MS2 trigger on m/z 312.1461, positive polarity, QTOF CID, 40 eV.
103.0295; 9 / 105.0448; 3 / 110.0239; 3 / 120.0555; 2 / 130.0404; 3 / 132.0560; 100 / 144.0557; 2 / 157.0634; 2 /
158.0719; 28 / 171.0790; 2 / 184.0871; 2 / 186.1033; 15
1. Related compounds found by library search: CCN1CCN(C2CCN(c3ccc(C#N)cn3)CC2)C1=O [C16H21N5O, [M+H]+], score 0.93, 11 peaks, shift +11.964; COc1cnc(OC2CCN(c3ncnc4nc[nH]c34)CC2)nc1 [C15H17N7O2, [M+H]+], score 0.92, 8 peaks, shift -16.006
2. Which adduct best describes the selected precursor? [M+H]+
3. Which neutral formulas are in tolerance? C16H17N5O2 (+1.9 ppm), C8H18F5N5O2 (+2.4 ppm), C10H19F2N5O4 (-5.4 ppm), C13H23F2NO3S (+6.9 ppm); 29 CHNOPSFCl formulas within 10 ppm
4. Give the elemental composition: C16H17N5O2
5. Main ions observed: 186.1033 C11H12N3+; 158.0719 C9H8N3+; 132.0560 C7H6N3+; 130.0404 C7H4N3+; 110.0239 C5H4NO2+; 103.0295 C6H3N2+
6. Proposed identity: N-[1-(5-cyanopyridin-2-yl)piperidin-4-yl]-5-methyl-1,2-oxazole-3-carboxamide
7. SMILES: Cc1cc(C(=O)NC2CCN(c3ccc(C#N)cn3)CC2)no1
